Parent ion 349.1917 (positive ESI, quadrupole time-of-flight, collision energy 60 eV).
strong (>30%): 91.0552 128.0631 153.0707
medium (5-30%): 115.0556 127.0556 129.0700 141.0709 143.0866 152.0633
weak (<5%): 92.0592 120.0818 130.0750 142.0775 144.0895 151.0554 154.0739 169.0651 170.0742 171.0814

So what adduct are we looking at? [M+H]+. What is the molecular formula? C22H24N2O2. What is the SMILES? NC(=O)CCN(Cc1ccccc1)C(=O)C1CC12CCc1ccccc12.
